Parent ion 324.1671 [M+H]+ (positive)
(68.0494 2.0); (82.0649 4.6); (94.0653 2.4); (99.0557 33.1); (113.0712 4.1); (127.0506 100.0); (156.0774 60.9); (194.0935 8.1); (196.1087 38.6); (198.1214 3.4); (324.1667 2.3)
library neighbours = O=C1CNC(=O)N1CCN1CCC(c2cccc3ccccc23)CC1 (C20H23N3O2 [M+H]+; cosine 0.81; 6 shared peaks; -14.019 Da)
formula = C14H21N5O4
smiles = C1C(Oc2cnn(CC)c2)C(O)CN1CCN1C(=O)CNC1=O
instrument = Bruker timsTOF Pro 2
collision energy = 40 eV
ccs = 180.8
